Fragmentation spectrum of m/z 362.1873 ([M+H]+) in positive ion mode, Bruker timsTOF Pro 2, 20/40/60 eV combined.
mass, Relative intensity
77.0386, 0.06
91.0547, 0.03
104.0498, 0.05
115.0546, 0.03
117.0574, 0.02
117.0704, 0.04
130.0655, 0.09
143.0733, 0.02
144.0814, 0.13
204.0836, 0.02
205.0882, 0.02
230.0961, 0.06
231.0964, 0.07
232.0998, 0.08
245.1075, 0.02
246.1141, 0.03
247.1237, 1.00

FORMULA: C22H23N3O2
PRECURSOR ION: C22H24N3O2+
SMILES: Cc1ccccc1-c1nn(-c2ccccc2)cc1CN1CCC(C(=O)O)C1
NAME: 1-{[3-(2-methylphenyl)-1-phenyl-1H-pyrazol-4-yl]methyl}pyrrolidine-3-carboxylic acid
